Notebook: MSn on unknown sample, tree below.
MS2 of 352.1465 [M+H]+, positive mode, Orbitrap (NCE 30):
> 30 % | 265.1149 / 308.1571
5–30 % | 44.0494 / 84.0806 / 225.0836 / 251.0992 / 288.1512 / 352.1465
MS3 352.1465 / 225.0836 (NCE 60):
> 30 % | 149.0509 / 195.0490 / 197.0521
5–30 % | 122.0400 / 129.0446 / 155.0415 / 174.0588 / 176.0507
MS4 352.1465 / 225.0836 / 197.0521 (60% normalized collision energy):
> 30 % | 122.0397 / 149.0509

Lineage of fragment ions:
C17H20F2N3O3+, minus C6H9NO2 gives C11H11F2N2O+, minus C2H4 gives C9H7F2N2O+
Q: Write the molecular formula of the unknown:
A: C17H19F2N3O3
Q: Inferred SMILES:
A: CCn1cc(C(=O)O)c(=O)c2cc(F)c(N3CCNC(C)C3)c(F)c21
Q: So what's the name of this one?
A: lomefloxacin
